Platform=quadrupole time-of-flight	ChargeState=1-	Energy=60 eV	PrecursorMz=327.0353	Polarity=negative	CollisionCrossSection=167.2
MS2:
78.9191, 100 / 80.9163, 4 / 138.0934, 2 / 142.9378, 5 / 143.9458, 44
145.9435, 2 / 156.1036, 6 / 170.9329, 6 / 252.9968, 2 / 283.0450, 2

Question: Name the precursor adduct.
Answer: [M-H]-
Question: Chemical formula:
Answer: C13H17BrN2O3
Question: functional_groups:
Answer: carboxylic acid, amide, piperidine, aryl bromide
Question: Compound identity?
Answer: 3-[1-(4-bromo-1H-pyrrole-2-carbonyl)piperidin-2-yl]propanoic acid
Question: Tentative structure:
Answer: O=C(O)CCC1CCCCN1C(=O)c1cc(Br)c[nH]1
